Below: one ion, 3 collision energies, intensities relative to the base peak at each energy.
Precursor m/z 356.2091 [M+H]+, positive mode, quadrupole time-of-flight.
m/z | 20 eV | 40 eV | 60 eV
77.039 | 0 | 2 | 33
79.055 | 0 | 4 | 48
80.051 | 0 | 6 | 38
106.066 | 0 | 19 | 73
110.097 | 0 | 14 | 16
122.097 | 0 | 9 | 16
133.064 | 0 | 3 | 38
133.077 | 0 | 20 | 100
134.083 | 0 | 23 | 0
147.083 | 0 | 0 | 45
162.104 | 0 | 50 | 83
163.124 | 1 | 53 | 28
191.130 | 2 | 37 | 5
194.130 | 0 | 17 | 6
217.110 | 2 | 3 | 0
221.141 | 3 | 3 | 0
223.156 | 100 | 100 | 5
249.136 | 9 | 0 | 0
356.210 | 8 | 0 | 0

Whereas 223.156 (C11H19N4O+) is the most intense fragment under gentle conditions, 133.077 (C8H9N2+) prevails under harsh ones.
- Exercise: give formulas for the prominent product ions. 223.156 C11H19N4O+, 194.130 C10H16N3O+, 191.130 C10H15N4+, 163.124 C10H15N2+, 162.104 C9H12N3+, 133.077 C8H9N2+, 122.097 C8H12N+, 110.097 C7H12N+
- Provide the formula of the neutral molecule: C19H25N5O2
- Resolved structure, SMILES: COCc1n[nH]c(C2CN(C(=O)c3[nH]ccc3C3CC3)CC2C2CC2)n1
